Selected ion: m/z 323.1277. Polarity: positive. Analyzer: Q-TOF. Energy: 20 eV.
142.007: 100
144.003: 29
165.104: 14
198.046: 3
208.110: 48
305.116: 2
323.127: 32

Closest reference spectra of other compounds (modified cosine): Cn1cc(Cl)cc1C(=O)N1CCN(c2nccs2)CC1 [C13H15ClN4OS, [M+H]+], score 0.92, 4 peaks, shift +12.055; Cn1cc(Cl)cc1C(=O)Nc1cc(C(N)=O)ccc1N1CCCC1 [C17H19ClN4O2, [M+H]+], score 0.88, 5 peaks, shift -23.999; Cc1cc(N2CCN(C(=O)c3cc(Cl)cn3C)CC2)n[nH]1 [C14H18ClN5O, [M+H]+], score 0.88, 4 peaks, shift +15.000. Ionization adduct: [M+H]+. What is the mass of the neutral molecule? 322.1197. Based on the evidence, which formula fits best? C15H19ClN4O2. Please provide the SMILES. Cc1nnc(CC2CCC(NC(=O)c3cc(Cl)cn3C)C2)o1.
